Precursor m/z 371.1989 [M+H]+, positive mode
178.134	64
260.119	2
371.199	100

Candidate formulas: C12H31N6O3PS (+0.1 ppm), C11H24F6N6O (+0.1 ppm), C19H23FN6O (-0.3 ppm), C13H31ClN6O2S (-0.4 ppm), C18H30N2O4S (-2.7 ppm); 32 CHNOPSFCl formulas within 5 ppm
Which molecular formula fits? C19H23FN6O
Which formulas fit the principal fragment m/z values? 178.134 C10H16N3+
SMILES: COc1ccc2c(NC3CCCN(c4cc(C)nn4C)C3)ncnc2c1F
MS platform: Orbitrap ID-X
Energy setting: NCE 20
